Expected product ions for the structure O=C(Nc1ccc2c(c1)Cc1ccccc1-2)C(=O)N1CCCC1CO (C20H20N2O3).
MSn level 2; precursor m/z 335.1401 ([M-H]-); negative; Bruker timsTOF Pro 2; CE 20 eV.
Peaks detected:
100.077/0.04 [C5H10NO-] 180.082/1.00 [C13H10N-] 206.061/0.26 [C14H8NO-] 335.141/0.38 [C20H19N2O3-]
CCS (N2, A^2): 189.4
